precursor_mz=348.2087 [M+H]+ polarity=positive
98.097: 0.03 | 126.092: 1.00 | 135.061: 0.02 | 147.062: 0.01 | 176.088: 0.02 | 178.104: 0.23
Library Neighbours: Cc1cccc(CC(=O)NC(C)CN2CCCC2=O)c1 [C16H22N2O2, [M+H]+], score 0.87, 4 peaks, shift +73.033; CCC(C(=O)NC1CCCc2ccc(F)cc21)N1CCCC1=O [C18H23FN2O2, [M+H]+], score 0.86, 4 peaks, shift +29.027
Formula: C19H26FN3O2
Precursor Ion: C19H27FN3O2+
Fragments: 178.104 C11H13FN+, 126.092 C7H12NO+
Smiles: CCC(C(=O)NC1CCN(C)C1c1ccc(F)cc1)N1CCCC1=O
Instrument: Bruker timsTOF Pro 2
Collision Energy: 40 eV
Ccs: 184.1
